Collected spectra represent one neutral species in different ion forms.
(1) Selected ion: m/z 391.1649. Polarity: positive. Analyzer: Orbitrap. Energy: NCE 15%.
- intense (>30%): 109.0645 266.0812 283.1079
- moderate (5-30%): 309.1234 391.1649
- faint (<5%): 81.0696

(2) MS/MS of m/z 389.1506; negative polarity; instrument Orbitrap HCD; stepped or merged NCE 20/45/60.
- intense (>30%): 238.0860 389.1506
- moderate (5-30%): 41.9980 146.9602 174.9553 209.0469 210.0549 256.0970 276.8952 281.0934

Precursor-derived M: 390.1576 from 391.1649 as [M+H]+, 390.1579 from 389.1506 as [M-H]-.
What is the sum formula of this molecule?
C23H22N2O4
Identify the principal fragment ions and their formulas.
from the [M+H]+ precursor, 309.1234 C18H17N2O3+; 283.1079 C16H15N2O3+; 266.0812 C16H12NO3+; 109.0645 C7H9O+
Give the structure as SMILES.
C(=O)(NC(C)Cc1ccco1)c1ccc2c(c1)N(CC)C(=O)c1ccccc1O2
Identity:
10-ETHYL-N-[1-(2-FURYL)-2-PROPANYL]-11-OXO-10,11-DIHYDRODIBENZO[B,F][1,4]OXAZEPINE-8-CARBOXAMIDE
